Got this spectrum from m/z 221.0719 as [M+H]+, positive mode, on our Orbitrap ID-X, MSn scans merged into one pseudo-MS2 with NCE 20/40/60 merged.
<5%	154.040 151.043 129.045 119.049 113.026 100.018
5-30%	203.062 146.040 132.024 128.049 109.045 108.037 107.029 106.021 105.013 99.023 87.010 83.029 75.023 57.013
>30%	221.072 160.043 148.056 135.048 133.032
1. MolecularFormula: C11H9FN2O2
2. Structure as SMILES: Cc1cc(F)ccc1-n1ccc(C(=O)O)n1
3. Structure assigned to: 1-(4-fluoro-2-methylphenyl)-1H-pyrazole-3-carboxylic acid
